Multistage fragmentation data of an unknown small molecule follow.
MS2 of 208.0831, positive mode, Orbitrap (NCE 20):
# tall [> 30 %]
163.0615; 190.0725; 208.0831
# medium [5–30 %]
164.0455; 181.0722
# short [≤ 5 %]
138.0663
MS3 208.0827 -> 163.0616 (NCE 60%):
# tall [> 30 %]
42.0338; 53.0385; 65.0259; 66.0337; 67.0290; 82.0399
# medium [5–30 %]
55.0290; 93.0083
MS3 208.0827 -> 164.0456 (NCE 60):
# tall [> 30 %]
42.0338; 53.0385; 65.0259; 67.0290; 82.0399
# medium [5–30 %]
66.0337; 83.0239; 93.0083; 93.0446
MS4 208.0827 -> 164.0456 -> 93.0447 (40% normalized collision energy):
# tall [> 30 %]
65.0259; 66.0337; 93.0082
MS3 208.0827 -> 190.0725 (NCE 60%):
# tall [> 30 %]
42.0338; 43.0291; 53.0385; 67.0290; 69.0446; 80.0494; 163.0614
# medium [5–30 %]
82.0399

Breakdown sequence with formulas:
C8H10N5O2+ -(CH3NO)-> C7H7N4O+
C8H10N5O2+ -(CH4N2)-> C7H6N3O2+ -(C2HNO2)-> C5H5N2+
C8H10N5O2+ -(H2O)-> C8H8N5O+
{"adduct": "[M+H]+", "formula": "C8H9N5O2", "smiles": "n1(C)nc(C)c(C(=O)O)c1-n1cncn1", "name": "1,3-dimethyl-5-(1H-1,2,4-triazol-1-yl)-1H-pyrazole-4-carboxylic acid"}
